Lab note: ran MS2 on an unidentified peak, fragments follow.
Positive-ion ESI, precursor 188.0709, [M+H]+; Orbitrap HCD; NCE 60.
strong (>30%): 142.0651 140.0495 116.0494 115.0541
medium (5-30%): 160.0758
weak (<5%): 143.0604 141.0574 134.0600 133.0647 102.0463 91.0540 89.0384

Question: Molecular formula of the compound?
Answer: C11H9NO2
Question: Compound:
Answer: 4-methylquinoline-2-carboxylic acid
Question: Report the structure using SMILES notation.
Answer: Cc1cc(C(=O)O)nc2ccccc12
